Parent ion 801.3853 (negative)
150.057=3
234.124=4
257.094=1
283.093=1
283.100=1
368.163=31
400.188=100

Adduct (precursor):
[2M-H]-
Anyone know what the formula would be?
C21H27N3O5
Can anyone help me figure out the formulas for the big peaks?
400.188 C21H26N3O5-; 368.163 C20H22N3O4-; 234.124 C12H16N3O2-
Inferred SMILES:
COC1(c2nc(C3CCOCC3)no2)CCN(C(=O)c2cc(C)ccc2O)CC1
Which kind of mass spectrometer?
Bruker timsTOF Pro 2
CE:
40 eV
Collision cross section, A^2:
281.1
